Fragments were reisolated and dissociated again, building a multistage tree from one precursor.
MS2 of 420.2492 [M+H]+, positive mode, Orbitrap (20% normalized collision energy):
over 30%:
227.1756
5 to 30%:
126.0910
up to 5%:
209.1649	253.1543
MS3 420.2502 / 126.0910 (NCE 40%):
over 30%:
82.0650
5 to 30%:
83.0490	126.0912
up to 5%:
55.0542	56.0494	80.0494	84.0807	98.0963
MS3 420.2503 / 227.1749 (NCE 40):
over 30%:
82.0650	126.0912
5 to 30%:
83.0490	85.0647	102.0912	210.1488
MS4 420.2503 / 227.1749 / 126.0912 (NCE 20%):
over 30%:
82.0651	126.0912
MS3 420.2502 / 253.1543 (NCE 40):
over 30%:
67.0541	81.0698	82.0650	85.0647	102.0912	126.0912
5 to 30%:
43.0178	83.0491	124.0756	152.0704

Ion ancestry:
C22H34N3O5+, minus C15H22N2O4 gives C7H12NO+
C22H34N3O5+, minus C10H11NO3 gives C12H23N2O2+, minus C5H11NO gives C7H12NO+
C22H34N3O5+, minus C9H13NO2 gives C13H21N2O3+
1. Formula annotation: C22H33N3O5
2. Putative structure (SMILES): CCOC(=O)c1c(C)[nH]c(C(=O)N2CCC(CC(=O)NCC3CCCO3)CC2)c1C
